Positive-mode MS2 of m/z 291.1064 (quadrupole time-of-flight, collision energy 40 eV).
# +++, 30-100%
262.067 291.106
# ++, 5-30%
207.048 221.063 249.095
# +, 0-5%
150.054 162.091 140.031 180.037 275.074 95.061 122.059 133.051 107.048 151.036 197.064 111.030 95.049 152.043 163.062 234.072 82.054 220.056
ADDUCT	[M+H]+
NEUTRAL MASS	290.0979
FORMULA	C14H12F2N4O
GROUPS	benzene ring, pyrimidine, aryl fluoride
SMILES	c12ncnn1c(Oc1cc(F)ccc1F)cc(CCC)n2
